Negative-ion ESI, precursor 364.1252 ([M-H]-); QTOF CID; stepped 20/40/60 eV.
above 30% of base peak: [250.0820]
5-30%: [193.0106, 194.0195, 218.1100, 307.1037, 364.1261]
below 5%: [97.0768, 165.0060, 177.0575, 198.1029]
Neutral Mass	365.1322
Formula	C16H20FN5O2S
Fragments	307.1037 C14H16FN4OS-, 250.0820 C12H13FN3S-, 218.1100 C12H13FN3-
Smiles	CNC(=O)NC(=O)CSc1nnc(-c2ccccc2F)n1CC(C)C
